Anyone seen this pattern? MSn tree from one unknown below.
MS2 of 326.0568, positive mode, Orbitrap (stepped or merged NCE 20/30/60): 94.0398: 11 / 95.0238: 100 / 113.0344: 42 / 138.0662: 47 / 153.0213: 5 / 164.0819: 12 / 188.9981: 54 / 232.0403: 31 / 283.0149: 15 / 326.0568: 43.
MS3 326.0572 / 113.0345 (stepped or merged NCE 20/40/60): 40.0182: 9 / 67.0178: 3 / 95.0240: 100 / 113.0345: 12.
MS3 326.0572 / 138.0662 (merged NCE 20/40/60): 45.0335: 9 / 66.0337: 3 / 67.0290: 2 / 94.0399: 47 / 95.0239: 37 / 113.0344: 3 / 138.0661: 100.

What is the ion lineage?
C13H14Cl2N5O+, minus C7H6Cl2N2 gives C6H8N3O+
Note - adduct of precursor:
[M+H]+
Which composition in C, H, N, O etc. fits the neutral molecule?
C13H13Cl2N5O
Which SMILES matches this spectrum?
O=C(c1ccn[nH]1)N1CCN(c2ncc(Cl)cc2Cl)CC1
